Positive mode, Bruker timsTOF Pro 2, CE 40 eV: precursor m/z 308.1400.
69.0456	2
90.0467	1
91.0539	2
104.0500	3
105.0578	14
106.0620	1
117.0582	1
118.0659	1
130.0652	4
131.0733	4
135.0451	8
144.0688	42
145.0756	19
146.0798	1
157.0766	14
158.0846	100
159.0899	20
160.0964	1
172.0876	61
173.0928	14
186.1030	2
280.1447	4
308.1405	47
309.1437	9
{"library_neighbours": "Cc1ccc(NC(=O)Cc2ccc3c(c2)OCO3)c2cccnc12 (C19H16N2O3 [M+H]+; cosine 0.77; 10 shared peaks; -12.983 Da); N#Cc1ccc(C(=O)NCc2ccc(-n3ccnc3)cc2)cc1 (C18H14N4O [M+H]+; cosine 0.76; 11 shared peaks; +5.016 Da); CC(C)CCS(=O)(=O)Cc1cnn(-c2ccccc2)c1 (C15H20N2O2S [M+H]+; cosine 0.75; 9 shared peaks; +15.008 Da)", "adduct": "[M+H]+", "neutral_mass": "307.1321", "formula": "C18H17N3O2", "fragments": "280.1447 C17H18N3O+; 172.0876 C10H10N3+; 158.0846 C10H10N2+; 157.0766 C10H9N2+; 144.0688 C9H8N2+; 135.0451 C8H7O2+; 130.0652 C9H8N+; 105.0578 C7H7N+", "neutral_losses": "CO (carbon monoxide) to 280.1447", "diagnostic_ions": "135.0451 = methylenedioxybenzyl or methoxybenzoyl", "name": "[(1,3-dioxaindan-5-yl)methyl]({[4-(1H-imidazol-1-yl)phenyl]methyl})amine", "smiles": "c1cn(-c2ccc(CNCc3ccc4c(c3)OCO4)cc2)cn1"}
